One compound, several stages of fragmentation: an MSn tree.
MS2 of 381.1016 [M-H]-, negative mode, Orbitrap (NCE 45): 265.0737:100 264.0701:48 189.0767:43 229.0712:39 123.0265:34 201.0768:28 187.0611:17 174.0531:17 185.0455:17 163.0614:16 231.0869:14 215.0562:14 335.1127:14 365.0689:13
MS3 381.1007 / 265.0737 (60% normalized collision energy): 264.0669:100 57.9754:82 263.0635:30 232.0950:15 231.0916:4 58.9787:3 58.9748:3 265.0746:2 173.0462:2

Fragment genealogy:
C19H17N4O3S-, minus C5H8OS gives C14H9N4O2-
1. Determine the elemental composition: C19H18N4O3S
2. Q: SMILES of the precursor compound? CSc1ccccc1C(=O)Nc1nn(C)c2c1C(c1ccco1)CC(=O)N2
